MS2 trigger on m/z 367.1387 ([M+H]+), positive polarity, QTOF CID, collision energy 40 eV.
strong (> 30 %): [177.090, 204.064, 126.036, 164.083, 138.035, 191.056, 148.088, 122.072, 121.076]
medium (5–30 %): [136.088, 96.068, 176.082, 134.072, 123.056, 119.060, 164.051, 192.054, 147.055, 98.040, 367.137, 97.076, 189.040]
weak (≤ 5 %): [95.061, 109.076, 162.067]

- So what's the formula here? C17H17F3N4O2
- Groups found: aniline nitrogen, benzene ring, pyrazole, aryl fluoride
- Structure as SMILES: c1cc(NCc2cc(-c3cnn(C)c3C)no2)c(OCC(F)F)cc1F
- What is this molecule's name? 2-(2,2-difluoroethoxy)-N-{[3-(1,5-dimethyl-1H-pyrazol-4-yl)-1,2-oxazol-5-yl]methyl}-4-fluoroaniline
